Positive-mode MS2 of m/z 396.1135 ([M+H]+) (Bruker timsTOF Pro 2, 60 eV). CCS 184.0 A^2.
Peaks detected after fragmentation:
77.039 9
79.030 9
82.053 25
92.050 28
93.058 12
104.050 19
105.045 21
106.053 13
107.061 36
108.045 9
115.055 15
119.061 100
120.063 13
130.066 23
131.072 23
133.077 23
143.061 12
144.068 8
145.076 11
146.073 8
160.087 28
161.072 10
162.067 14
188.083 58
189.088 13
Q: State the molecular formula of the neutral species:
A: C19H17N5O3S
Q: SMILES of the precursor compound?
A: Cc1cc(Oc2ccc(NS(=O)(=O)c3cnn(-c4ccccc4)c3)cc2)n[nH]1
